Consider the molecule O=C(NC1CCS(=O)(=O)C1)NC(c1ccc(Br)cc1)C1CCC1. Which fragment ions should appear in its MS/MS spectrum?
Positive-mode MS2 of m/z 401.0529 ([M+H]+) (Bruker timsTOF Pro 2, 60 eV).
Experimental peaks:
W (below 5%)	90.0473	143.0866	144.0935	89.0396
M (5-30%)	129.0703	136.0435
S (above 30% of base peak)	168.9652
